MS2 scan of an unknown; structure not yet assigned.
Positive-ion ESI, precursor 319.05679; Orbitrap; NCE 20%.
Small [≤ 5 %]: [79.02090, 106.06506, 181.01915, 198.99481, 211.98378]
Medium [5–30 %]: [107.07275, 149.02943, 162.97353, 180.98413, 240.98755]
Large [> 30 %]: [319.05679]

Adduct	[M+H]+
Formula	C15H14N2O2S2
Smiles	Cc1nc2ccc(S(=O)(=O)Nc3ccccc3C)cc2s1
